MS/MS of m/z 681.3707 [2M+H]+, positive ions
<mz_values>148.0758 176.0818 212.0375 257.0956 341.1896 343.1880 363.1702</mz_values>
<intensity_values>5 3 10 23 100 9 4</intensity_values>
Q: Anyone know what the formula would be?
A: C17H28N2O3S
Q: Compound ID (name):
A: N-(3,3-dimethylbutan-2-yl)-2-[4-(dimethylsulfamoyl)phenyl]propanamide
Q: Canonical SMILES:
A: CC(C(=O)NC(C)C(C)(C)C)c1ccc(S(=O)(=O)N(C)C)cc1
Q: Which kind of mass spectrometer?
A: Bruker timsTOF Pro 2
Q: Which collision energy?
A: stepped 20/40/60 eV
Q: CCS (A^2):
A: 261.3
